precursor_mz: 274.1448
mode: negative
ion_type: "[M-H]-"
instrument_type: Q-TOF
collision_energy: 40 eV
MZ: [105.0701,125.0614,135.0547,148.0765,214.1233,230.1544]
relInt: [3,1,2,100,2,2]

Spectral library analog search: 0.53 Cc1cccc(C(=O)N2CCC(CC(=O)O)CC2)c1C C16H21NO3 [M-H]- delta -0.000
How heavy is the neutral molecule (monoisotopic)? 275.1521
Elemental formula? C16H21NO3
Please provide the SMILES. CCc1ccc(C(=O)NC2(CC(=O)O)CCCC2)cc1
